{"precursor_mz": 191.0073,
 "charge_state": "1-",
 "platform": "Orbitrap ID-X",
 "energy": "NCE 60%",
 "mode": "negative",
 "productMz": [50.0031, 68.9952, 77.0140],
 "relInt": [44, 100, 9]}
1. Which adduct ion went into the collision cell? [M-H]-
2. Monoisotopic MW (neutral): 192.0147
3. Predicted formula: C6H3F3N2O2
4. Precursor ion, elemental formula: C6H2F3N2O2-
5. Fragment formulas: 77.0140 C4HN2-; 68.9952 CF3-
6. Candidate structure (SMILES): O=C(O)c1nccc(C(F)(F)F)n1
